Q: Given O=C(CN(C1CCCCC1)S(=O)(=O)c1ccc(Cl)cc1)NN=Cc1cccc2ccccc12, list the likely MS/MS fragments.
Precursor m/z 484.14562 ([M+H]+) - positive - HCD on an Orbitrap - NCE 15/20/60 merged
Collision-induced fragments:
Dominant, 30-100%:
154.06461, 171.09139 [C11H11N2+], 174.96126 [C6H4ClO2S+], 402.06747 [C19H17ClN3O3S+]
